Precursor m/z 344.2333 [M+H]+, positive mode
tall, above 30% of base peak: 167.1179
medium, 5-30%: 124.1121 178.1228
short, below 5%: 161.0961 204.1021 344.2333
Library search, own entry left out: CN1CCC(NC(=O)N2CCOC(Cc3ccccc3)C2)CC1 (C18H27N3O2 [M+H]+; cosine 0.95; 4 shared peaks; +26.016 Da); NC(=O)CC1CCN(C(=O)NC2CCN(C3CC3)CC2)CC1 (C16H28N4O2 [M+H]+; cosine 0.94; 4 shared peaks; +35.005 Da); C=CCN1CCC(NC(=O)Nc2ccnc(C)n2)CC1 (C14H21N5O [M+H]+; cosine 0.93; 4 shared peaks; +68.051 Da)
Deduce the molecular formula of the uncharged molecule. C20H29N3O2
Which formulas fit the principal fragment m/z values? 204.1021 C12H14NO2+, 178.1228 C11H16NO+, 167.1179 C9H15N2O+, 161.0961 C11H13O+, 124.1121 C8H14N+
State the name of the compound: N-(1-cyclopropylpiperidin-4-yl)-3-(4-methoxyphenyl)pyrrolidine-1-carboxamide
Inferred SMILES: COc1ccc(C2CCN(C(=O)NC3CCN(C4CC4)CC3)C2)cc1
Instrument: Orbitrap ID-X
CE: NCE 30
